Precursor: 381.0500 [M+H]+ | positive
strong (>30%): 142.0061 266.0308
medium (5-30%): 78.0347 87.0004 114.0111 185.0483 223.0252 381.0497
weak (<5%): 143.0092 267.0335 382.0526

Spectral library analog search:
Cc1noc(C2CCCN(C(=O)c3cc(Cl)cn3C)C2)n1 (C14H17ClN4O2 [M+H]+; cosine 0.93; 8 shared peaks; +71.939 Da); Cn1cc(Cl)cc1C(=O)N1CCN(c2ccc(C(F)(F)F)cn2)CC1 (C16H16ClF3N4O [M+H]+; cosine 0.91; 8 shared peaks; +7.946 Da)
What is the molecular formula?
C14H13Cl2F3N4O
Which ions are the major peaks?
223.0252 C8H7ClF3N2+, 185.0483 C8H10ClN2O+, 142.0061 C6H5ClNO+
Annotation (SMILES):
O=C(NCCNc1ncc(C(F)(F)F)cc1Cl)c1cc(Cl)cn1C
Identify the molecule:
4-chloro-N-(2-{[3-chloro-5-(trifluoromethyl)pyridin-2-yl]amino}ethyl)-1-methyl-1H-pyrrole-2-carboxamide
Instrument:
Bruker timsTOF Pro 2
CE:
20/40/60 eV combined
CCS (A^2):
183.9
